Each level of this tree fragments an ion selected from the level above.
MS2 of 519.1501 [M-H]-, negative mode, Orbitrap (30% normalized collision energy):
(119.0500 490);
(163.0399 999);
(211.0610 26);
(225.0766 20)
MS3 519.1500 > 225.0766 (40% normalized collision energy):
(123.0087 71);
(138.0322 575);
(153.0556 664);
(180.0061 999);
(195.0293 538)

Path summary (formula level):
C25H27O12- -(C14H14O7)-> C11H13O5-
Formula: C25H28O12
Class: Tannins / Hydrolyzable tannins
Smiles: COc1cc(C(=O)OCC2OC(Oc3ccccc3C=CC(=O)O)C(O)C(O)C2O)cc(OC)c1OC
